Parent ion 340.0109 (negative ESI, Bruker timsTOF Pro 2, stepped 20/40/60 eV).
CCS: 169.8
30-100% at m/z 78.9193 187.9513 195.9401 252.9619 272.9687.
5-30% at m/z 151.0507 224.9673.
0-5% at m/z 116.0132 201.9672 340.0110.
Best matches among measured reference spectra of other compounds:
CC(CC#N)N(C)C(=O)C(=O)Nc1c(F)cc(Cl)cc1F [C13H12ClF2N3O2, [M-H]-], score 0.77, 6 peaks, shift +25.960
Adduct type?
[M-H]-
Exact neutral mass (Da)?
341.0175
Molecular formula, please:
C13H13BrFN3O2
Any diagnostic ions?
78.9193 = bromide
Structure, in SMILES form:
CC(CC#N)N(C)C(=O)C(=O)Nc1cc(Br)ccc1F
